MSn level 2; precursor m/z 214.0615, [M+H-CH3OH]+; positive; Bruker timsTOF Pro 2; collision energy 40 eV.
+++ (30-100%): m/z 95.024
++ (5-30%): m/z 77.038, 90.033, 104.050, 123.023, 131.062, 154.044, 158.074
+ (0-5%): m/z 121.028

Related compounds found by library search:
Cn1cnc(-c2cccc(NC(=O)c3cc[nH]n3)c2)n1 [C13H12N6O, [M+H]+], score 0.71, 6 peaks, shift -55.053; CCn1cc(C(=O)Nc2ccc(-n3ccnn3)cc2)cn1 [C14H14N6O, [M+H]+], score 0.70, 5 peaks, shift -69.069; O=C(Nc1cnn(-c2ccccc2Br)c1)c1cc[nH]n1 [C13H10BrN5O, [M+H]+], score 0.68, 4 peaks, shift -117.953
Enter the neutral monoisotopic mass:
245.0800
Which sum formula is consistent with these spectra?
C12H11N3O3
Precursor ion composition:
C11H8N3O2+
Assign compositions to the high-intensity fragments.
95.024 C4H3N2O+; 90.033 C6H4N+; 77.038 C6H5+
Which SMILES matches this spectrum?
COC(=O)c1cccc(NC(=O)c2cc[nH]n2)c1
Identity:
methyl 3-(1H-pyrazole-3-amido)benzoate
